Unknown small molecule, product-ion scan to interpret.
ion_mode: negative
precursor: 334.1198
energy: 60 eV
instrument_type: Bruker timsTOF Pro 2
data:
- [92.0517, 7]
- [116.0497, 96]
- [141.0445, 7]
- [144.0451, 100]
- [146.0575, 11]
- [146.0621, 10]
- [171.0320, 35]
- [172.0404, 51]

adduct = [M-H]-
neutral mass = 335.1270
precursor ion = C19H16N3O3-
fragments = 172.0404 C10H6NO2-, 171.0320 C10H5NO2-, 146.0621 C9H8NO-, 144.0451 C9H6NO-, 141.0445 C9H5N2-, 116.0497 C8H6N-, 92.0517 C6H6N-
formula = C19H17N3O3
rdbe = 13
groups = amide; lactam; benzene ring
smiles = NC(=O)C1Cc2ccccc2N1C(=O)Cc1ccc2c(c1)NC(=O)C2
